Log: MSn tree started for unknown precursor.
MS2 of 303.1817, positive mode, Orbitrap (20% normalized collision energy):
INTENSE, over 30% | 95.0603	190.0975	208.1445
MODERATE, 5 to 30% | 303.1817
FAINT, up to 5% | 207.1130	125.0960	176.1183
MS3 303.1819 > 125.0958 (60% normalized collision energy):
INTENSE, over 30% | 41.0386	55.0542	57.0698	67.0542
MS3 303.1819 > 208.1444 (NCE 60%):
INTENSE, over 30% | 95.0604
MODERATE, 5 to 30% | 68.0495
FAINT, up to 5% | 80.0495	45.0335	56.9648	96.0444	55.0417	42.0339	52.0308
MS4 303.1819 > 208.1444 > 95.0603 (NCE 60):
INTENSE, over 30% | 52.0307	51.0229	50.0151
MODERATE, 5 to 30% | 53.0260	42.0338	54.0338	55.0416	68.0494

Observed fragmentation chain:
C16H23N4O2+ -(C5H5NO)-> C11H18N3O+ -(C6H11NO)-> C5H7N2+
{"adduct": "[M+H]+", "formula": "C16H22N4O2", "smiles": "c1cc(CN2CC(OC)CC2COc2cccnc2)n(C)n1"}
